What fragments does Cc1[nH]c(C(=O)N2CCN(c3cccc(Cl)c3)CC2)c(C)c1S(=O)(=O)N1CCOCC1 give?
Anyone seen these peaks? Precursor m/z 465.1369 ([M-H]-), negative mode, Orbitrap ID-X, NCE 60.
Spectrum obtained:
Peak,m/e,Relative
1,41.9980,0.09
2,57.9752,0.06
3,94.0655,0.14
4,126.0108,0.32
5,126.9950,0.06
6,150.0220,0.10
7,152.0262,0.08
8,162.0786,0.07
9,163.0867,1.00
10,195.0686,0.06
11,226.0406,0.08
12,243.0798,0.46
13,312.1012,0.14
14,315.1133,0.50
15,331.1081,0.13
16,396.0780,0.07
